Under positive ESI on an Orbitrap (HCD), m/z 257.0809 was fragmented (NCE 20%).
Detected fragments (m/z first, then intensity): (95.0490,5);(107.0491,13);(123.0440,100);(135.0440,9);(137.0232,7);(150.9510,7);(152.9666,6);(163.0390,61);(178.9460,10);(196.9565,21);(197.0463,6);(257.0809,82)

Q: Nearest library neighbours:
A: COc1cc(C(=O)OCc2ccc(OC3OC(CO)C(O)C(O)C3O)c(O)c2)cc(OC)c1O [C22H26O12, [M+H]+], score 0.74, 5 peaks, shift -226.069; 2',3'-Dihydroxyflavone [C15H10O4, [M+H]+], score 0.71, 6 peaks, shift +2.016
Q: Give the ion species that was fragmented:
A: [M+H]+
Q: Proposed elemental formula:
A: C15H12O4
Q: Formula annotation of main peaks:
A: 163.0390 C9H7O3+, 137.0232 C7H5O3+, 135.0440 C8H7O2+, 123.0440 C7H7O2+, 107.0491 C7H7O+
Q: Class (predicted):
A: Phenylpropanoids and polyketides > Isoflavonoids > Isoflavans
Q: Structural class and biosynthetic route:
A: Shikimates and Phenylpropanoids; Isoflavonoids
Q: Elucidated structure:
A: O=C1c2ccc(O)cc2OCC1c1ccc(O)cc1
Q: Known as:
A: s-dihydrodaidzein
Q: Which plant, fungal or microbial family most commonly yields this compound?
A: Fabaceae
